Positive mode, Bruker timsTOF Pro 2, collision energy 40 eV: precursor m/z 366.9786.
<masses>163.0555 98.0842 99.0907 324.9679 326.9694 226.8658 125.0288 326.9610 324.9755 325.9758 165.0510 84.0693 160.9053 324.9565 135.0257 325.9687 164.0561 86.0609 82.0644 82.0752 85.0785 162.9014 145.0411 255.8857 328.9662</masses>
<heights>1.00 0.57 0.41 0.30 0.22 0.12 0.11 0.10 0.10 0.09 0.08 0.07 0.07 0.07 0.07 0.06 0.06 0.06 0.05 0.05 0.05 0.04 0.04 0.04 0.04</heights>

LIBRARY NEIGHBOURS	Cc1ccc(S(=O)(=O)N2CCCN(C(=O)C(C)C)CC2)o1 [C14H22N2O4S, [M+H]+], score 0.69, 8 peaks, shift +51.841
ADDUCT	[M+H]+
FORMULA	C11H15BrN2O3S2
PRECURSOR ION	C11H16BrN2O3S2+
SMILES	CC(=O)N1CCCN(S(=O)(=O)c2ccc(Br)s2)CC1
